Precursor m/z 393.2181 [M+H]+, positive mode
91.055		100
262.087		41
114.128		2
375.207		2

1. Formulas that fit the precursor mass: C24H28N2O3 (+2.1 ppm), C16H29F5N2O3 (+2.5 ppm), C22H25FN6 (-4.2 ppm), C19H28F4N2O2 (+5.4 ppm), C21H32N2O3S (-6.5 ppm); 62 CHNOPSFCl formulas within 10 ppm
2. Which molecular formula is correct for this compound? C24H28N2O3
3. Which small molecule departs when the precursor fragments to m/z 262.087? C7H17NO
4. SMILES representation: CCC(CC)(CO)CNC(=O)c1cn(Cc2ccccc2)c2ccccc2c1=O
5. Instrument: Bruker timsTOF Pro 2
6. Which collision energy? 40 eV
7. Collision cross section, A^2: 195.4
